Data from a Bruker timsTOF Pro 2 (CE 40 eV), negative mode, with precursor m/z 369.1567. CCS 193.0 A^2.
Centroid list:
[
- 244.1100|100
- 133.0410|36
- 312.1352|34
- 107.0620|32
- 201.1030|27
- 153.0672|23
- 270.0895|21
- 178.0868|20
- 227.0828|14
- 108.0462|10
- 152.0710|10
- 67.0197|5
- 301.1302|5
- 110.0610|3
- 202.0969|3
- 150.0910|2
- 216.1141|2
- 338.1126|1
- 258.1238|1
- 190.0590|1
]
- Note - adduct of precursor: [M-H]-
- What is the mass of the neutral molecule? 370.1641
- Loss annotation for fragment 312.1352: C2H3NO
- Neutral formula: C19H22N4O4
- Key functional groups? amide, urea, benzene ring, piperidine, furan
- What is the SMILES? CNC(=O)Nc1cccc(NC(=O)C2CCCCN2C(=O)c2ccco2)c1
- State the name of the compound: 1-(furan-2-carbonyl)-N-{3-[(methylcarbamoyl)amino]phenyl}piperidine-2-carboxamide
